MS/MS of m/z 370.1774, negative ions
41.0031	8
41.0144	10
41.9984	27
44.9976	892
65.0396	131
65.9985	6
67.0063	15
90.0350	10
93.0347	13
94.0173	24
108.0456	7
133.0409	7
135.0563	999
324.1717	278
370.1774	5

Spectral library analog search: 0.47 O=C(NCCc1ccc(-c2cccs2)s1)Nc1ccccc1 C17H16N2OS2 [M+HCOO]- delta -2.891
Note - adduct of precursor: [M+HCOO]-
Formula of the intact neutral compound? C19H23N3O2
Elemental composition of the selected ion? C20H24N3O4-
Major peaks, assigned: 324.1717 C19H22N3O2-; 135.0563 C7H7N2O-
Notable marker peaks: 41.9984 = cyanate
Double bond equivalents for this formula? 10
Top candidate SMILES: CCC(C(=O)NCCn1cnc(C2CC2)cc1=O)c1ccccc1
Instrument: Orbitrap ID-X, MSn scans merged into one pseudo-MS2
Collision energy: NCE 15/20/40/60 merged
